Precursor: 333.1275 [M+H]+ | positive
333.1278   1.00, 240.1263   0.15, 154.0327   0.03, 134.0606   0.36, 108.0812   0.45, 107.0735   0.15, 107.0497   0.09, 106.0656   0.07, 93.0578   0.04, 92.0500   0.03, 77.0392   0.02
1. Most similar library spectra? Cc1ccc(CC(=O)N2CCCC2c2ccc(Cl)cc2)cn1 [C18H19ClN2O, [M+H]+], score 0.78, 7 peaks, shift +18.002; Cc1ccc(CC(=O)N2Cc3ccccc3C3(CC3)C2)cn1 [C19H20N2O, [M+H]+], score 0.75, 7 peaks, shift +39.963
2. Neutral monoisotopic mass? 332.1195
3. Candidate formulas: C10H26ClN4O2PS (-0.1 ppm), C17H20N2O3S (+2.3 ppm), C8H19F2N6O4P (+8.7 ppm), C10H21FN2O9 (-8.7 ppm), C22H20OS (-9.8 ppm); 74 CHNOPSFCl formulas within 10 ppm
4. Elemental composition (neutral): C17H20N2O3S
5. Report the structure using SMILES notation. CCS(=O)(=O)c1ccc(CNC(=O)Cc2ccncc2C)cc1
6. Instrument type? Bruker timsTOF Pro 2
7. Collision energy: stepped 20/40/60 eV
8. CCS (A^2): 167.6
